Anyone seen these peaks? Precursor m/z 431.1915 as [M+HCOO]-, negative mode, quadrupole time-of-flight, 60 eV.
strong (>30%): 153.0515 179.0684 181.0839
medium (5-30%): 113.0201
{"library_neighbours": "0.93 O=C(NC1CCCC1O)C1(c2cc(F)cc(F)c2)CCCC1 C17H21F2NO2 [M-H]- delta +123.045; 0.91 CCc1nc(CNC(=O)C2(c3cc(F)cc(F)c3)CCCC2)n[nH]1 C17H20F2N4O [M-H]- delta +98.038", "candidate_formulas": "C20H31FO4S (+1.5 ppm), C19H30O8 (-2.0 ppm), C21H24F2N4O (+3.8 ppm), C13H23F5N8 (-8.5 ppm), C15H29ClF2N4O3 (+9.5 ppm); 76 CHNOPSFCl formulas within 10 ppm", "formula": "C21H24F2N4O", "groups": "amide, benzene ring, pyrrolidine, aryl fluoride", "smiles": "O=C(NCC1CCCN1c1cccnn1)C1(c2cc(F)cc(F)c2)CCCC1"}
